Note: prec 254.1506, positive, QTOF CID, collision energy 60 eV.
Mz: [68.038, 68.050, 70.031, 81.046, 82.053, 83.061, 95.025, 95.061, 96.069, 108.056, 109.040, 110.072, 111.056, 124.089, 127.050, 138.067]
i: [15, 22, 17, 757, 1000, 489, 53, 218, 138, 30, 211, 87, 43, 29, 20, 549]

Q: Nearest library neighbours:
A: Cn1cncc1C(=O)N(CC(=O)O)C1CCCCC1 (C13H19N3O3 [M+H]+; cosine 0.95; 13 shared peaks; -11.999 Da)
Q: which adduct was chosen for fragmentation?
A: [M+H]+
Q: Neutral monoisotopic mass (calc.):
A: 253.1426
Q: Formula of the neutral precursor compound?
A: C12H19N3O3
Q: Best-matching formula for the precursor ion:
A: C12H20N3O3+
Q: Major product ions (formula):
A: 138.067 C6H8N3O+, 82.053 C4H6N2+, 81.046 C4H5N2+
Q: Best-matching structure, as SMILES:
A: Cn1cncc1C(=O)N(CC(=O)O)CC(C)(C)C
